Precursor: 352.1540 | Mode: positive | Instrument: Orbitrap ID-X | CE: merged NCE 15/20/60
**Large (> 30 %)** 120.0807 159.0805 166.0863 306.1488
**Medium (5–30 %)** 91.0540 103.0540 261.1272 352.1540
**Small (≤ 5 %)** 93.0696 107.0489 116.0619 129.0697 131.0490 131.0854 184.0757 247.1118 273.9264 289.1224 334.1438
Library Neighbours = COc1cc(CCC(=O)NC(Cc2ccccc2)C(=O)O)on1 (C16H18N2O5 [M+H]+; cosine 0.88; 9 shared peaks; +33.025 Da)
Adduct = [M+H]+
Formula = C21H21NO4
Fragments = 166.0863 C9H12NO2+, 159.0805 C11H11O+, 120.0807 C8H10N+
Groups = carboxylic acid, amide, benzene ring, furan
Smiles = Cc1cc2occ(CC(=O)NC(Cc3ccccc3)C(=O)O)c2cc1C
